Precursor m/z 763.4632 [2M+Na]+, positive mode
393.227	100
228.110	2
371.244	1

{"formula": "C21H30N4O2", "fragments": "393.227 C21H30N4NaO2+", "smiles": "O=C(Nc1ccccn1)C1CCN(C(=O)NCCC2CC3CCC2C3)CC1", "instrument": "Bruker timsTOF Pro 2", "collision_energy": "20/40/60 eV combined", "ccs": "272.6"}
